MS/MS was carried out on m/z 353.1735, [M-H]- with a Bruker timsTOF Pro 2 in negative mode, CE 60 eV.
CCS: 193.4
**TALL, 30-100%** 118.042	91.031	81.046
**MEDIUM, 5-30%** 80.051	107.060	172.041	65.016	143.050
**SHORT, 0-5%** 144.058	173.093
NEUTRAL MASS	354.1804
PRECURSOR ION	C18H21N6O2-
FRAGMENTS	144.058 C8H6N3-; 118.042 C6H4N3-; 107.060 C6H7N2-; 91.031 C5H3N2-; 81.046 C4H5N2-
FORMULA	C18H22N6O2
RDBE	11
GROUPS	amide; pyridine; pyrazole
SMILES	C(C)(NC(=O)c1cnn(C2CCOCC2)c1C)c1nnc2ccccn12
